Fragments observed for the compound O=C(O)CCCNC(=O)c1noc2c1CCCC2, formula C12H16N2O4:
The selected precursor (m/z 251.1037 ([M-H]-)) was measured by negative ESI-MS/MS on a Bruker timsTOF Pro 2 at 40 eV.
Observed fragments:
strong (>30%): 122.061 [C7H8NO-]
medium (5-30%): 120.045 [C7H6NO-] 94.030 [C5H4NO-]
weak (<5%): 66.035 [C4H4N-]
Collision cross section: 162.8
